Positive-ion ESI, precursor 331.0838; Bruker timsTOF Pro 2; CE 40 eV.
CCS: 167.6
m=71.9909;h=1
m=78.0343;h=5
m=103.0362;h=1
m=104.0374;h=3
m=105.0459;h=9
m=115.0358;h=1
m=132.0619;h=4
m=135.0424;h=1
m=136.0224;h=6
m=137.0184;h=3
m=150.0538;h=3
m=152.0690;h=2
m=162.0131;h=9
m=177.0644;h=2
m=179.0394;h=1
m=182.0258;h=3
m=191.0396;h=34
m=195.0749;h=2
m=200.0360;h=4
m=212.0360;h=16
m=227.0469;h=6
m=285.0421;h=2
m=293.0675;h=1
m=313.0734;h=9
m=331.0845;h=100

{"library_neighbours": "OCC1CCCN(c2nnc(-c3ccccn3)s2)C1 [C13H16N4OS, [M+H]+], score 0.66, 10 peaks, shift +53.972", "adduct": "[M+H]+", "candidate_formulas": "C13H13F3N4OS (+0.9 ppm), C23H10N2O (-8.5 ppm), C12H15FN4O4S (-9.9 ppm); 83 CHNOPSFCl formulas within 10 ppm", "formula": "C13H13F3N4OS", "fragments": "313.0734 C13H12F3N4S+, 132.0619 C6H8F2N+, 78.0343 C5H4N+", "smiles": "s1c(-c2ccccn2)nnc1N1CCC(O)(C(F)(F)F)CC1"}
